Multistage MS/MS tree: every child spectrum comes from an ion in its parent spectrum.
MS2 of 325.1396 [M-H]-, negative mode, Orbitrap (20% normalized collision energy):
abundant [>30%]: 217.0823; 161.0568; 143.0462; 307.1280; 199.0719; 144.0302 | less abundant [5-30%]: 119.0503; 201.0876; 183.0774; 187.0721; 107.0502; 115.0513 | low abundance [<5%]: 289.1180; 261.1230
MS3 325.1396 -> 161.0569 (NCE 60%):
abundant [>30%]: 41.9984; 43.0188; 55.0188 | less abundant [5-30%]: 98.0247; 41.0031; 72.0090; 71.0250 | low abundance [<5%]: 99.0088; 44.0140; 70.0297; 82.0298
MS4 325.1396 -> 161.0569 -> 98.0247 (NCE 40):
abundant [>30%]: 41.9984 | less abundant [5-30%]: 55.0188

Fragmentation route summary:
C15H21N2O6- -(C10H12O2)-> C5H9N2O4- -(CH5NO2)-> C4H4NO2-
FORMULA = C15H22N2O6
CLASS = Organic acids and derivatives > Carboxylic acids and derivatives > Amino acids, peptides, and analogues
SMILES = CC(NC(=O)C(N)CC(O)C(=O)O)C(O)C12CC1CC=CC2=O
